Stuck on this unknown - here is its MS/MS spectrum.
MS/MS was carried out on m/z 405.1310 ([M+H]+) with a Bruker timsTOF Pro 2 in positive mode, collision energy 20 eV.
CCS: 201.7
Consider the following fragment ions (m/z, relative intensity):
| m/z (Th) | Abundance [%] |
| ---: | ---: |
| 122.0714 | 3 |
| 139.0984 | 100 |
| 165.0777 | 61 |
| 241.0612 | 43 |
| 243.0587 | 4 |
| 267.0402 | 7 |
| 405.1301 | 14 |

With [M+H]+ as the ion type, we get M = 405.1310 - 1.0073 = 404.1237.
Formula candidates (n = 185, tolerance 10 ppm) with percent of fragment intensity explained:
C14H22Cl2N8O2 -1.4 ppm, 100%
C12H17F5N6O4 +1.4 ppm, 100%
C18H18F2N6OS +1.6 ppm, 100%
Tied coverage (C18H18F2N6OS / C14H22Cl2N8O2). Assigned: C18H18F2N6OS | +1.6 ppm | RDBE 12
Proposed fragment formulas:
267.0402 C12H9F2N2OS+, loss of C6H10N4
241.0612 C11H11F2N2S+, loss of C7H8N4O
165.0777 C7H9N4O+, loss of C11H10F2N2S
139.0984 C6H11N4+, loss of C12H8F2N2OS
122.0714 C6H8N3+, loss of C12H11F2N3OS
Hence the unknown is Cc1nc(NC(=O)NCc2nnc3n2CCC3)sc1Cc1ccc(F)cc1F, corresponding to C18H18F2N6OS.
